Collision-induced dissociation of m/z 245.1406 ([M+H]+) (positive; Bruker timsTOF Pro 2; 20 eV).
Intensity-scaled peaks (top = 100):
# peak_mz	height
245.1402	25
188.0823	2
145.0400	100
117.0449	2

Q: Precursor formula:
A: C13H17N4O+
Q: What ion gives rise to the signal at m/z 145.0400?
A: C8H5N2O+
Q: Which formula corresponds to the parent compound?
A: C13H16N4O
Q: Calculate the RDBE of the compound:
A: 8
Q: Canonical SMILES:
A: CC1CN(C(=O)c2cccc3cn[nH]c23)CCN1
